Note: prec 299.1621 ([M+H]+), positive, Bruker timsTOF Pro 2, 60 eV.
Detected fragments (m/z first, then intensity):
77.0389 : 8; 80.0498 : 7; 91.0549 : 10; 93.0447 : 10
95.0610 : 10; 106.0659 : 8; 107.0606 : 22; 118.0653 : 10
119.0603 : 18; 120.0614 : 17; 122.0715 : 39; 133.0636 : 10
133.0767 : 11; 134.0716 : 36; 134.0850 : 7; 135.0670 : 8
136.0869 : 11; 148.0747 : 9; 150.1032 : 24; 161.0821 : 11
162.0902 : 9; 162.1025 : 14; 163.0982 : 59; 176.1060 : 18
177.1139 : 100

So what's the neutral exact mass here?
298.1542
Parent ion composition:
C15H19N6O+
Assigned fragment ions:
177.1139 C9H13N4+, 163.0982 C8H11N4+, 150.1032 C8H12N3+, 134.0716 C7H8N3+, 122.0715 C6H8N3+
Give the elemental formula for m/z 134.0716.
C7H8N3+
Neutral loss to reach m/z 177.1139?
C6H6N2O
Give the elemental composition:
C15H18N6O
What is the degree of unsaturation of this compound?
10
Does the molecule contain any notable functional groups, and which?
amide; aniline nitrogen; pyrimidine
SMILES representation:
Cc1nccc(C(=O)N2CCc3nnc(N(C)C)cc3C2)n1
